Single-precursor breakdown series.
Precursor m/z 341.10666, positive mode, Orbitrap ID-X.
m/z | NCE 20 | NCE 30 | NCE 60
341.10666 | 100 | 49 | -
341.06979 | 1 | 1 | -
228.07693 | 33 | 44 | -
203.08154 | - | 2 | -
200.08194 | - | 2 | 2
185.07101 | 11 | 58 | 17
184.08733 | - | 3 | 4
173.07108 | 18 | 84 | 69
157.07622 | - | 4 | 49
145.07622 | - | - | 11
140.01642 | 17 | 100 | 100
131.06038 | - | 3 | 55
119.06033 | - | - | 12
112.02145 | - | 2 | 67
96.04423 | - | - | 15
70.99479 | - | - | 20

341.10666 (C17H17N4O2S+) is most intense at low collision energy but is overtaken by 140.01642 (C6H6NOS+) at high collision energy.
ADDUCT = [M+H]+
FRAGMENTS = 228.07693 C12H10N3O2+, 185.07101 C11H9N2O+, 173.07108 C10H9N2O+, 157.07622 C10H9N2+, 145.07622 C9H9N2+, 140.01642 C6H6NOS+, 131.06038 C8H7N2+, 119.06033 C7H7N2+
FORMULA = C17H16N4O2S
SMILES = Cc1nc(C)c(C(=O)N2CCc3nc4ccccn4c(=O)c3C2)s1
